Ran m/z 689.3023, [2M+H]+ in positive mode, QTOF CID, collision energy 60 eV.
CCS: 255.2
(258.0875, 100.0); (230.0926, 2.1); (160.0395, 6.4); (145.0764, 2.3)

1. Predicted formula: C17H20N4O4
2. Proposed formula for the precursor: C34H41N8O8+
3. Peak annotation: 258.0875 C13H12N3O3+, 160.0395 C9H6NO2+
4. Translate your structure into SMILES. Cc1ccc(NC(=O)c2c[nH]c(=O)n2C)cc1C(=O)N1CCOCC1
